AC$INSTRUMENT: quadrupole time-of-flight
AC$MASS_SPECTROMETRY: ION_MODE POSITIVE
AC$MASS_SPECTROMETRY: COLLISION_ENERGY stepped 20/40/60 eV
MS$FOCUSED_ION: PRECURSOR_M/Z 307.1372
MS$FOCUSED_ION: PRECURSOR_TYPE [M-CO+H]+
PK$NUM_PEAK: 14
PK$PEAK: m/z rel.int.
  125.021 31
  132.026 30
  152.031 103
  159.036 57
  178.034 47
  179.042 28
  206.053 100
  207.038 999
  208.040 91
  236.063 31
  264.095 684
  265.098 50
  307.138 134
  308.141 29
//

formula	C16H16F2N4O2
smiles	CC1C(=O)NCCCN1C(=O)c1ccn(-c2cc(F)cc(F)c2)n1
name	(3S)-4-[1-(3,5-difluorophenyl)-1H-pyrazole-3-carbonyl]-3-methyl-1,4-diazepan-2-one
